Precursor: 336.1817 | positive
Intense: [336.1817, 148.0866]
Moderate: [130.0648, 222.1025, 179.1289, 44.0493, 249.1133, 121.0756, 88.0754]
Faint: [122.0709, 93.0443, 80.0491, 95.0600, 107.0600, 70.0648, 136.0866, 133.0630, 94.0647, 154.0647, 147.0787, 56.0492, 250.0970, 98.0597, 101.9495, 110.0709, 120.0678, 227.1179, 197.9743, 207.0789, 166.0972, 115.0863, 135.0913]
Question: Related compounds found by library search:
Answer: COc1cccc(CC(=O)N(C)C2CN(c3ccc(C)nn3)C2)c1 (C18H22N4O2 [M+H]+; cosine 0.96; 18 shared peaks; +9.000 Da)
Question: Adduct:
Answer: [M+H]+
Question: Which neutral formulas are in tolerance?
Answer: C15H26FNO6 (0.0 ppm), C19H21N5O (-0.6 ppm), C14H21F4N5 (+3.3 ppm), C16H22FN5O2 (-4.0 ppm), C16H27F2NO2S (+4.1 ppm); 13 CHNOPSFCl formulas within 5 ppm
Question: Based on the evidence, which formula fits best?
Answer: C19H21N5O
Question: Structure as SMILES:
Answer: C1(N(C)C(=O)Cc2c[nH]c3ccccc23)CN(c2ccc(C)nn2)C1
Question: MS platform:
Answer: Orbitrap ID-X
Question: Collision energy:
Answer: merged NCE 20/45/60
